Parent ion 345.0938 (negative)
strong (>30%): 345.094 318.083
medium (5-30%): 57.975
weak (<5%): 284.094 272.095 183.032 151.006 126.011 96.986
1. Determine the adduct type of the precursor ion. [M-H]-
2. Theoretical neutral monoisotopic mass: 346.1019
3. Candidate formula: C17H19ClN4S
4. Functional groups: aniline nitrogen; nitrile; benzene ring; aryl chloride
5. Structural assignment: CC1CCC2(CC1)C(Nc1cccc(Cl)c1)=NC(=S)N2CC#N
6. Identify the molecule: {4-[(3-chlorophenyl)imino]-8-methyl-2-thioxo-1,3-diazaspiro[4.5]dec-1-yl}acetonitrile
7. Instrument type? Orbitrap ID-X
8. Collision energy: 45% (normalized)
